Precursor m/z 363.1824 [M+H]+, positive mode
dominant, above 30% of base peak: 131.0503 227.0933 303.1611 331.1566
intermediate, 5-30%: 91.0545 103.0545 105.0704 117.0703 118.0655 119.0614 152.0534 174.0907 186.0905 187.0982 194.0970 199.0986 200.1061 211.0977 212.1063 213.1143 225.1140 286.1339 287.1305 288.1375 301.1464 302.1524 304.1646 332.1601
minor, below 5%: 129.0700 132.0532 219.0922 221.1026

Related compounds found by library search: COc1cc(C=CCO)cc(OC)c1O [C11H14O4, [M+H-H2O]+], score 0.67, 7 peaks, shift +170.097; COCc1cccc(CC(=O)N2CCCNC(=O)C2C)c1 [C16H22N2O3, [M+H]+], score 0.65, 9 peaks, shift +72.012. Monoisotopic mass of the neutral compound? 362.1743. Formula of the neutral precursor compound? C21H22N4O2. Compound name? N-[3-(3-cyclopropyl-1H-1,2,4-triazol-5-yl)phenyl]-2-[3-(methoxymethyl)phenyl]acetamide. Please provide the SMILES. COCc1cccc(CC(=O)Nc2cccc(-c3nc(C4CC4)n[nH]3)c2)c1. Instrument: Bruker timsTOF Pro 2. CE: 40 eV. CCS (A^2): 189.0.
